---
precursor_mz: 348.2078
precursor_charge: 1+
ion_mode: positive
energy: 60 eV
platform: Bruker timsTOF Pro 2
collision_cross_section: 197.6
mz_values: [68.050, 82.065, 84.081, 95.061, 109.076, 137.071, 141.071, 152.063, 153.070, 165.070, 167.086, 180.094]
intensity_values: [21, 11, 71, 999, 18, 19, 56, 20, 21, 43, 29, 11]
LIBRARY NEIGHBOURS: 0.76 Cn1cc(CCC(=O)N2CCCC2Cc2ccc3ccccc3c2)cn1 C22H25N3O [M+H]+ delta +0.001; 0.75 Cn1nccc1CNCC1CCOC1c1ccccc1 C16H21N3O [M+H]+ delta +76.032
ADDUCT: [M+H]+
CANDIDATE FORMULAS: C22H25N3O (+2.2 ppm), C20H30NO2P (-2.6 ppm), C18H31ClFNO2 (-6.4 ppm); 26 CHNOPSFCl formulas within 10 ppm
FORMULA: C22H25N3O
FRAGMENTS: 141.071 C11H9+, 95.061 C5H7N2+, 84.081 C5H10N+
SMILES: Cn1cc(CCC(=O)N2CCC(c3cccc4ccccc34)CC2)cn1
NAME: 3-(1-methyl-1H-pyrazol-4-yl)-1-[4-(naphthalen-1-yl)piperidin-1-yl]propan-1-one
